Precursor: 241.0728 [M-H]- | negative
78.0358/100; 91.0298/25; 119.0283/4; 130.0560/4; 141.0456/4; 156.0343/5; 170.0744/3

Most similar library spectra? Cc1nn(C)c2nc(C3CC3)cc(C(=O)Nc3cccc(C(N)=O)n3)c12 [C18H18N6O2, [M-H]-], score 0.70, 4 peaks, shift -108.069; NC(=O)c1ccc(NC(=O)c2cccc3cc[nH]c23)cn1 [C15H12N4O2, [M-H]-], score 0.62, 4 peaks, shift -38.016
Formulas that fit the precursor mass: C12H10N4O2 (-1.2 ppm), C9H11FN4O3 (-6.0 ppm), C10H15N2O3P (-8.1 ppm), C12H15FO2S (+9.9 ppm); 20 CHNOPSFCl formulas within 10 ppm
Give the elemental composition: C12H10N4O2
Annotated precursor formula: C12H9N4O2-
Structure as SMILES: NC(=O)c1cccc(NC(=O)c2ccncc2)n1
Which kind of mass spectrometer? Bruker timsTOF Pro 2
Which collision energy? 60 eV
Collision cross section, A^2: 153.8
